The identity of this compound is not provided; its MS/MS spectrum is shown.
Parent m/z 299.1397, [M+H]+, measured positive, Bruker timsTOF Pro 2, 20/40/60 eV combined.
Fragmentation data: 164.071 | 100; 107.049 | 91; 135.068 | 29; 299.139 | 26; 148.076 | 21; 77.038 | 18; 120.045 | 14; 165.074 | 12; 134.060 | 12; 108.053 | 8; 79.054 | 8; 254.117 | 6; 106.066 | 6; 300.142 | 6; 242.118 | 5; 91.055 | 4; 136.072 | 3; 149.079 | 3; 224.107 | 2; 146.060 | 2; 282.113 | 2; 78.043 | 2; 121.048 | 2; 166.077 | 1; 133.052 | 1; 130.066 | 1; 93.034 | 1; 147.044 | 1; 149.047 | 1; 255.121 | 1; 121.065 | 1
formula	C17H18N2O3
smiles	NC(=O)COc1cccc(CN2CCOc3ccccc32)c1
name	2-{3-[(3,4-dihydro-2H-1,4-benzoxazin-4-yl)methyl]phenoxy}acetamide
